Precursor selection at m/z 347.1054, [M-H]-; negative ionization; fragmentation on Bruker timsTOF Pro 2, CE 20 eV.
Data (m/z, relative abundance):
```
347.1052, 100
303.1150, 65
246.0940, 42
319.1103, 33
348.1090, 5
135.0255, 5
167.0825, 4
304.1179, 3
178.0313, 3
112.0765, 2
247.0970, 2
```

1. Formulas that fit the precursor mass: C17H17FN2O5 (+1.5 ppm), C11H21N6O3PS (-1.9 ppm), C16H18FN4O2P (-7.1 ppm), C13H13FN8O3 (+9.2 ppm); 99 CHNOPSFCl formulas within 10 ppm
2. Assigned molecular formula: C17H17FN2O5
3. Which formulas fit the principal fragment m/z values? 319.1103 C16H16FN2O4-; 303.1150 C16H16FN2O3-; 246.0940 C14H13FNO2-
4. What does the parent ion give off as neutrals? CO (carbon monoxide) to 319.1103, CO2 (carbon dioxide) to 303.1150
5. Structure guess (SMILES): CNC(=O)C1CCC(C(=O)O)N(C(=O)c2coc3ccc(F)cc23)C1
